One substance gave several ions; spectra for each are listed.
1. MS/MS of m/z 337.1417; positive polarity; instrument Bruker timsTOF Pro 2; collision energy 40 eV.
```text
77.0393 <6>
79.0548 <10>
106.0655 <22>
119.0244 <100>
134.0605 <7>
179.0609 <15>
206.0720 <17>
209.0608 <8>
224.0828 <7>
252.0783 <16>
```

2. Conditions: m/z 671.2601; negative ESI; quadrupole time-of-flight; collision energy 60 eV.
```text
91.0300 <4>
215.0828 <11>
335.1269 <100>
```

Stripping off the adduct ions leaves 336.1344 from 337.1417 as [M+H]+; 336.1337 from 671.2601 as [2M-H]-.
Which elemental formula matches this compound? C17H16N6O2. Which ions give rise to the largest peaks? from the [2M-H]- precursor, 335.1269 C17H15N6O2-; 215.0828 C12H11N2O2-. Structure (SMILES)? Cc1ccc(C(=O)NC2CC2)cc1NC(=O)c1cnc2[nH]nnc2c1.
